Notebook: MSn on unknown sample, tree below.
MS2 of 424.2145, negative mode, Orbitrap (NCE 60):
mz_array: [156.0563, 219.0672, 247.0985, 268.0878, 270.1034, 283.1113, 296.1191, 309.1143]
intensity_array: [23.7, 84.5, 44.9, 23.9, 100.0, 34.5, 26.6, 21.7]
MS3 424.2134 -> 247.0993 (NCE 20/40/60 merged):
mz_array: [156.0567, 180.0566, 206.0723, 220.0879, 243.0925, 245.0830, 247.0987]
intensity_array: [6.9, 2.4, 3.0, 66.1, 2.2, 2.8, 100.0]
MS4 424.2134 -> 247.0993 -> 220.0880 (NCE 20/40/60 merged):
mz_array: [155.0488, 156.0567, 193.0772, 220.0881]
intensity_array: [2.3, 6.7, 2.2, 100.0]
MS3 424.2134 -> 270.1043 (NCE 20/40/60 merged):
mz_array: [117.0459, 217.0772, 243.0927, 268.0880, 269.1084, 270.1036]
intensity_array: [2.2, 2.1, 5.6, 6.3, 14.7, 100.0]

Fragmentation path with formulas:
C26H26N5O- -(C11H15NO)-> C15H11N4- -(CHN)-> C14H10N3-
1. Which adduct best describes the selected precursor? [M-H]-
2. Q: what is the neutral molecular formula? C26H27N5O
3. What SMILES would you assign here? Cc1c(Cc2ccccc2)c(NCCN2CCOCC2)n2c(nc3ccccc32)c1C#N
